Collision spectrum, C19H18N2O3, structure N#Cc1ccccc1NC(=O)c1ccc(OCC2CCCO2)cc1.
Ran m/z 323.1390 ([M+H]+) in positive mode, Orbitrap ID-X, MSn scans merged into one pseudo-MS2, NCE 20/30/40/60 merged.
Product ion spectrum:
323.139 = 100 C19H19N2O3+
239.082 = 70 C14H11N2O2+
121.028 = 64 C7H5O2+
85.064 = 40 C5H9O+
65.038 = 37 C5H5+
43.018 = 23 C2H3O+
67.054 = 18 C5H7+
205.086 = 17 C12H13O3+
145.039 = 14 C8H5N2O+
121.039 = 12
57.070 = 10 C4H9+
111.044 = 7
117.045 = 7 C7H5N2+
90.034 = 6 C6H4N+
120.044 = 6 C7H6NO+
221.071 = 4 C14H9N2O+
173.107 = 4
95.049 = 3 C6H7O+
92.049 = 3 C6H6N+
